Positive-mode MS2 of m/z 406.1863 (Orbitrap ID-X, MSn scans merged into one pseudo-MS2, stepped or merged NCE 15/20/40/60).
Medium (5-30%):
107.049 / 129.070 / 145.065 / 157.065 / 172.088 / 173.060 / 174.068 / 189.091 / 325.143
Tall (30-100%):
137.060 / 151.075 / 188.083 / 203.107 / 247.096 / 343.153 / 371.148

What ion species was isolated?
[M+NH4]+
Possible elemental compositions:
C21H24O7 (+0.7 ppm), C19H24ClF3N2O (-1.2 ppm), C22H28O2S2 (-1.5 ppm); 59 CHNOPSFCl formulas within 5 ppm
From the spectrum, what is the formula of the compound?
C21H24O7
Functional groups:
lactone, phenol, alcohol, methoxy, benzene ring
Compound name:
Trachelogenin
What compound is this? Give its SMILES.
COc1cc(CC2(O)C(=O)OCC2Cc2ccc(OC)c(OC)c2)ccc1O
Documented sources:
Ipomoea cairica, Trachelospermum axillare, Trachelospermum asiaticum and 2 more
